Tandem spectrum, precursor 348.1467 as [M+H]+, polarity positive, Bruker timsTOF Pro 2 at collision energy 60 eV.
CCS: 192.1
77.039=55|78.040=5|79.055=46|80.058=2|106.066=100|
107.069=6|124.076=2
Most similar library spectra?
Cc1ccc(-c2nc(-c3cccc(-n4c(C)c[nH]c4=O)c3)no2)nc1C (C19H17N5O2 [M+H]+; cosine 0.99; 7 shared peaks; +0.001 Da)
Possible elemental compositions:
C9H26N5O5PS (+0.6 ppm), C19H17N5O2 (+3.5 ppm), C11H24F3N5S2 (-8.9 ppm); 63 CHNOPSFCl formulas within 10 ppm
Empirical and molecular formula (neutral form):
C19H17N5O2
MS2 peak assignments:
106.066 C7H8N+, 79.055 C6H7+, 77.039 C6H5+
Indicative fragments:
77.039 = phenyl
Write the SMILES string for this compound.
Cc1cnc(-c2nc(-c3cccc(-n4c(C)c[nH]c4=O)c3)no2)c(C)c1
